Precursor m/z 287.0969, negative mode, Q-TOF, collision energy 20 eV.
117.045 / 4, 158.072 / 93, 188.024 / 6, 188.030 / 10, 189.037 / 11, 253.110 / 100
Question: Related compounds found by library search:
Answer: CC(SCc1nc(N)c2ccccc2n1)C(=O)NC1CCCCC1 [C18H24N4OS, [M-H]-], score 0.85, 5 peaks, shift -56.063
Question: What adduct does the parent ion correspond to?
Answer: [M-H]-
Question: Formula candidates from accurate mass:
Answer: C14H16N4OS (-1.1 ppm), C14H22ClO2P (-1.5 ppm), C8H21ClN4O3S (+6.6 ppm), C14H13FN4O2 (+6.7 ppm); 37 CHNOPSFCl formulas within 10 ppm
Question: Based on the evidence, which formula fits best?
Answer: C14H16N4OS
Question: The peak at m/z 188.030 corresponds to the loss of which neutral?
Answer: C5H9NO
Question: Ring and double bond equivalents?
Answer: 9
Question: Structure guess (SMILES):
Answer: C=CCNC(=O)CSCc1nc(N)c2ccccc2n1
